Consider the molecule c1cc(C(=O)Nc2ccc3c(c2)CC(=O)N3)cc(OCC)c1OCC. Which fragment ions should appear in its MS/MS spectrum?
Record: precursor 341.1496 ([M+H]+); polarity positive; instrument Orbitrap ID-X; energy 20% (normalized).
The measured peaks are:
msms <- data.frame(peak_mz = c(111.0439, 121.0646, 139.0752, 167.1065, 175.0502, 193.0858, 341.1490),
  rel_int = c(8, 3, 23, 8, 7, 28, 100))
